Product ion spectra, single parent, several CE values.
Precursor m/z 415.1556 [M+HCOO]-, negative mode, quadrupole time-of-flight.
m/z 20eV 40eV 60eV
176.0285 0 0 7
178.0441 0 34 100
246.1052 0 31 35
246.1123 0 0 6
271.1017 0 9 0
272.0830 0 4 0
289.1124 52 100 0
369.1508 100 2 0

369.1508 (C18H21N6OS-) is most intense at low collision energy but is overtaken by 178.0441 (C8H8N3S-) at high collision energy.
Q: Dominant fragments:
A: 369.1508 C18H21N6OS-; 289.1124 C14H17N4OS-; 178.0441 C8H8N3S-
Q: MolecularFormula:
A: C18H22N6OS
Q: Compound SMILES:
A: Cc1sc2ncnc(N3CCC(C(=O)NCc4c[nH]cn4)CC3)c2c1C
